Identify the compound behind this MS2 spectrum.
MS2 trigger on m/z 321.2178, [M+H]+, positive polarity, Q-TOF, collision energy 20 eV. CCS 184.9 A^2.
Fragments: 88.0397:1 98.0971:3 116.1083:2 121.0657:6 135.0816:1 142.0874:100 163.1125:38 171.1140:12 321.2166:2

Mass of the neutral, [M+H]+ basis: 321.2178 - 1.0073 = 320.2105 Da
Tolerance 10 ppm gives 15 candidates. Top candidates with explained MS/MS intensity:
C11H28N8OS -0.5 ppm, 73%
C18H28N2O3 +1.7 ppm, 100%
C15H29FN2O4 -1.9 ppm, 73%
C13H29ClN6O +4.3 ppm, 73%
C12H29N6O2P +4.9 ppm, 73%
The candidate C18H28N2O3 wins on explained fragment intensity; error +1.7 ppm, RDBE 6.
Product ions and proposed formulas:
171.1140 C8H15N2O2+, loss of C10H14O
163.1125 C11H15O+, loss of C7H14N2O2
142.0874 C7H12NO2+, loss of C11H17NO
121.0657 C8H9O+, loss of C10H20N2O2
Rough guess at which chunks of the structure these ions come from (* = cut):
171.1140 *CNC(=O)N1CCCC(CO)C1
163.1125 *Cc1ccc(OCCC)cc1C
142.0874 *C(=O)N1CCCC(CO)C1
The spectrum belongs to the C18H28N2O3 compound CCCOc1ccc(CNC(=O)N2CCCC(CO)C2)c(C)c1.
